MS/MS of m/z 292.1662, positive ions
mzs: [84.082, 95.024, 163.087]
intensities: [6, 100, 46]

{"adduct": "[M+H]+", "neutral_mass": "291.1583", "formula": "C15H21N3O3", "groups": "carboxylic acid, amide, piperidine, pyrazole", "smiles": "O=C(O)C1CCCCN1C(=O)c1ccn(C2CCCC2)n1", "instrument": "Bruker timsTOF Pro 2", "collision_energy": "40 eV", "ccs": "168.9"}
